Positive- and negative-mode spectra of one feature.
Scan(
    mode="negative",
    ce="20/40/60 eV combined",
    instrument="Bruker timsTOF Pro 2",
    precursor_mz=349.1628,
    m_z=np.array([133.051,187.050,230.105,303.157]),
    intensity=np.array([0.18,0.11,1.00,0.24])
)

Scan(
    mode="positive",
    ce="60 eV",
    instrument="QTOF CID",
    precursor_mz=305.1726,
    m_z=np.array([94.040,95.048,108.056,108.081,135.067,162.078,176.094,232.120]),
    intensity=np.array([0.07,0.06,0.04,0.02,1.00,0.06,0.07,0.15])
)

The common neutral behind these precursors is 304.1646 from 349.1628 as [M+HCOO]-; 304.1653 from 305.1726 as [M+H]+.
1. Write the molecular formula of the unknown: C14H20N6O2
2. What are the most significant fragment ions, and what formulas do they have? from the [M+HCOO]- precursor, 303.157 C14H19N6O2-, 230.105 C11H12N5O-, 133.051 C6H5N4-
3. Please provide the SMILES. CNC(=O)CC1(O)CCCN(c2ccc3nc(C)nn3n2)C1
